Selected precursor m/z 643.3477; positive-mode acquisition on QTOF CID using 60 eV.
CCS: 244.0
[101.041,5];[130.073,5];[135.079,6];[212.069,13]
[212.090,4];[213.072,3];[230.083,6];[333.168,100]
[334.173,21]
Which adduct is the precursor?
[2M+Na]+
So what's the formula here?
C18H22N4O
Formula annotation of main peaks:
333.168 C18H22N4NaO+
Annotation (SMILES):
Cc1ccccc1C(=O)N1CCCC(c2n[nH]c(C3CC3)n2)C1
